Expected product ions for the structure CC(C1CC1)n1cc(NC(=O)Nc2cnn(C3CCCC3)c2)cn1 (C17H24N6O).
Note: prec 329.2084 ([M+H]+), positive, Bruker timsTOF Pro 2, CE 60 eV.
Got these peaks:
82.0407;116 <C3H4N3+>
84.0562;210 <C3H6N3+>
110.0353;999 <C4H4N3O+>
122.0350;21 <C5H4N3O+>
CCS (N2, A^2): 193.0
